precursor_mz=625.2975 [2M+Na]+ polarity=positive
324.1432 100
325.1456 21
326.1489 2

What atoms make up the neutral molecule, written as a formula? C15H19N5O2. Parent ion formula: C30H38N10NaO4+. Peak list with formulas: 324.1432 C15H19N5NaO2+. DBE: 9. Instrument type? Bruker timsTOF Pro 2. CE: 20/40/60 eV combined. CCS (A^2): 240.0.
